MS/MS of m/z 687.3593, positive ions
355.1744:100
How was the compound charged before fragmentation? [2M+Na]+
Best-fit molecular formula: C17H24N4O3
Fragment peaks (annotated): 355.1744 C17H24N4NaO3+
Count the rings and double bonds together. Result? 8
Which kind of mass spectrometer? Bruker timsTOF Pro 2
CE: 20 eV
Collision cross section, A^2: 255.9
